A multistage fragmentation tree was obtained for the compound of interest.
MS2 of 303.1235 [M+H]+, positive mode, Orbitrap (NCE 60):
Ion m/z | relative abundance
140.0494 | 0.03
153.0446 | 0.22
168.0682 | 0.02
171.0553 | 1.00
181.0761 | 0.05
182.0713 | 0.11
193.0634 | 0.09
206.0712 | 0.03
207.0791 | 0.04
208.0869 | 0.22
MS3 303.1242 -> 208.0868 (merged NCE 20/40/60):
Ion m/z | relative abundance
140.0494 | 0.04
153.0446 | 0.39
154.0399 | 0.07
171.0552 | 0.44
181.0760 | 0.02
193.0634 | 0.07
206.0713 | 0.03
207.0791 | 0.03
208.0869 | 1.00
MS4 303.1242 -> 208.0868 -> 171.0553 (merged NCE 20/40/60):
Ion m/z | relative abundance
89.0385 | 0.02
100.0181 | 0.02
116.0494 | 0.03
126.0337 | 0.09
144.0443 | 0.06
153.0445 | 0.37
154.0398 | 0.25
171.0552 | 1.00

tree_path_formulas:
C18H15N4O+ -(C5H5NO)-> C13H10N3+
Question: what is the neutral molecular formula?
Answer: C18H14N4O
Question: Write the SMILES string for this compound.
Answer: N#Cc1cc(N2CC(Oc3ccncc3)C2)nc2ccccc12
